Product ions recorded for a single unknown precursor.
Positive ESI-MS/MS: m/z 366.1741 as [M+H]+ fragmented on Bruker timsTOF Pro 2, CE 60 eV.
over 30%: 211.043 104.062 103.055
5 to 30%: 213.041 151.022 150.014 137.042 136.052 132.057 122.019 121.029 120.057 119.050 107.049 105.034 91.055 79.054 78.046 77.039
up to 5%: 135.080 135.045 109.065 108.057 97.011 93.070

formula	C19H27NO4S
smiles	CCc1ccc(C(=O)N2CCC(OCC3CC3)CC2)cc1S(C)(=O)=O
name	4-(cyclopropylmethoxy)-1-(4-ethyl-3-methanesulfonylbenzoyl)piperidine
